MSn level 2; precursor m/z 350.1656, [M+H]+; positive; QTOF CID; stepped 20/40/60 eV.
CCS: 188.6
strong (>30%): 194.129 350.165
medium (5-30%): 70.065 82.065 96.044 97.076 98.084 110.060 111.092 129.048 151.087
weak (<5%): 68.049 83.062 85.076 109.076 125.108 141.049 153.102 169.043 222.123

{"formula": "C16H23N5O2S", "groups": "amide; tertiary amine; piperazine; thiazole", "smiles": "Cc1nc(NC(=O)CN2CCN(Cc3cc(C)no3)CC2)sc1C"}
